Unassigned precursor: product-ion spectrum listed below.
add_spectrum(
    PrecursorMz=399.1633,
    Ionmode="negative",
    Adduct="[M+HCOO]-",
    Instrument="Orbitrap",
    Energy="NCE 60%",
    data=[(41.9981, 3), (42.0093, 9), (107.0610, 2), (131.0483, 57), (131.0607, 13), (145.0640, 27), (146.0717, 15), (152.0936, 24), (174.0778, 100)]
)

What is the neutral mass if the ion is [M+HCOO]-? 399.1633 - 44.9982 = 354.1651 Da.
Considering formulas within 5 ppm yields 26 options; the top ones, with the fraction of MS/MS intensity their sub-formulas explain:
C14H22N6O5 -0.2 ppm, 100%
C15H26N6S2 -2.7 ppm, 100%
C15H18N10O -4.0 ppm, 100%
C14H22N6O5 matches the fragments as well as C15H18N10O; still, the formula is C15H18N10O (-4.0 ppm, RDBE 12).
Diagnostic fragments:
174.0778 C8H8N5-, loss of C8H11N5O3
152.0936 C6H10N5-, loss of C10H9N5O3
131.0607 C8H7N2-, loss of C8H12N8O3
41.9981 CNO-, loss of C15H19N9O2; cyanate
The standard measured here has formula C15H18N10O and structure Cc1nnnn1-c1cccc(NC(=O)NC2CCc3nnnn3CC2)c1.
